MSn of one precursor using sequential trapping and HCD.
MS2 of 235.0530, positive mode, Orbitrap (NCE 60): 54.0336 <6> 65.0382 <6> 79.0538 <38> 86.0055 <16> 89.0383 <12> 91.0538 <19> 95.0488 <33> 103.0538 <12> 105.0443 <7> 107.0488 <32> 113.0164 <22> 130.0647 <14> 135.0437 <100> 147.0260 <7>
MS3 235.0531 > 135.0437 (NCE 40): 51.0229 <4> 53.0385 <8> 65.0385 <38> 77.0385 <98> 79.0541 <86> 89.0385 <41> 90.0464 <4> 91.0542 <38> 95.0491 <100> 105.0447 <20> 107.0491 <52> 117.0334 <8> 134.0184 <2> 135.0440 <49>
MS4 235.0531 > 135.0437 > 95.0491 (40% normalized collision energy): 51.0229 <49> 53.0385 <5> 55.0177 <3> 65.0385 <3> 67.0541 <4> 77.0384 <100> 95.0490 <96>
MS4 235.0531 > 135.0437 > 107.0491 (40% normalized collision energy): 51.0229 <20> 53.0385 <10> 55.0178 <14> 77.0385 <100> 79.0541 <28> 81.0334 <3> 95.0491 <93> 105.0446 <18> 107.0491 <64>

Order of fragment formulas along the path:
C11H11N2O2S+ -(C3H4N2S)-> C8H7O2+ -(C2O)-> C6H7O+
C11H11N2O2S+ -(C3H4N2S)-> C8H7O2+ -(CO)-> C7H7O+
adduct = [M+H]+
formula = C11H10N2O2S
smiles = Nc1ncc(Cc2cccc(C(=O)O)c2)s1
